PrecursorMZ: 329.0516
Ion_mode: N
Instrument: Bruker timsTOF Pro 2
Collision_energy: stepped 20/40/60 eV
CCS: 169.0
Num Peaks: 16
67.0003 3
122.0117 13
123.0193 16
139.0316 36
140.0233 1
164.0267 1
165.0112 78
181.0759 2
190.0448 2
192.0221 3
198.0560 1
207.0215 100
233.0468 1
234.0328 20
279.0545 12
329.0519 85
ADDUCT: [M-H]-
CANDIDATE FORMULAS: C16H15N2O2PS (-0.9 ppm), C14H13ClF2N2O3 (+1.8 ppm), C15H8F2N4O3 (+7.4 ppm), C18H13F2O2P (-9.8 ppm), C10H9ClF2N8O (+10.0 ppm); 97 CHNOPSFCl formulas within 10 ppm
FORMULA: C14H13ClF2N2O3
FRAGMENTS: 234.0328 C12H9ClNO2-; 165.0112 C9H6ClO-; 139.0316 C6H4FN2O-
SMILES: o1nc(OC(F)F)c(NC(=O)Cc2cccc(C)c2Cl)c1C
